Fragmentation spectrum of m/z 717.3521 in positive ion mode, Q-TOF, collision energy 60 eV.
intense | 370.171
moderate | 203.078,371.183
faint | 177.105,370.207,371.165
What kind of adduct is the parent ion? [2M+Na]+. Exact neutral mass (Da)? 347.1821. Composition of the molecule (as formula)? C16H24F3N3O2. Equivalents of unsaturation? 5. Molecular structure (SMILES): O=C1CC2(NC(=O)NC(C3CCCC3)C(F)(F)F)CCCCC2N1. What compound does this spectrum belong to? rac-3-[(3aR,7aS)-2-oxo-octahydro-1H-indol-3a-yl]-1-(1-cyclopentyl-2,2,2-trifluoroethyl)urea.
